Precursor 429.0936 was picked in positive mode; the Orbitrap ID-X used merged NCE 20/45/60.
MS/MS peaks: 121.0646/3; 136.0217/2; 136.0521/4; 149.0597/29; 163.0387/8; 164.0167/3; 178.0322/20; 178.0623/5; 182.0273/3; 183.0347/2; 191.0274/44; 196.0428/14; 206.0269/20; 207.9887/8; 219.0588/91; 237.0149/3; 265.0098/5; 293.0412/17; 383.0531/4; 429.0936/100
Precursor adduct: [M+H]+. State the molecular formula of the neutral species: C21H20N2O4S2. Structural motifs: ketone; thioether; benzene ring; thiophene; pyrimidine. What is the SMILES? c1c(C(=O)CSc2nc3sc4c(c3c(=O)n2CC)CCC4)ccc2c1OCCO2.
